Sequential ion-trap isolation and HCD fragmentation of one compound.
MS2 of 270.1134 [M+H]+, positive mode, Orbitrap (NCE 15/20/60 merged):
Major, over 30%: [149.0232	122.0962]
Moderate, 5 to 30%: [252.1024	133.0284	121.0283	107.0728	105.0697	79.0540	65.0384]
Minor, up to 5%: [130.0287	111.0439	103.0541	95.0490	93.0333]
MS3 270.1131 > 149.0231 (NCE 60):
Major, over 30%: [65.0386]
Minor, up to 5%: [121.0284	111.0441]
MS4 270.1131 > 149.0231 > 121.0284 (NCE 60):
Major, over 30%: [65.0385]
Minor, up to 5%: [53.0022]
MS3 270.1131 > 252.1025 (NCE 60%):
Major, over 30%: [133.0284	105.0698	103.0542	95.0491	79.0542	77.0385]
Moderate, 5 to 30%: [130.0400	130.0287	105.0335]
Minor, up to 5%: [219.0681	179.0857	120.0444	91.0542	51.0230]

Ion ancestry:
C16H16NO3+ -(C8H11N)-> C8H5O3+ -(CO)-> C7H5O2+
C16H16NO3+ -(H2O)-> C16H14NO2+
Formula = C16H15NO3
Name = Ftaxilide
Smiles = OC(=O)c1ccccc1C(=O)Nc1c(C)cccc1C
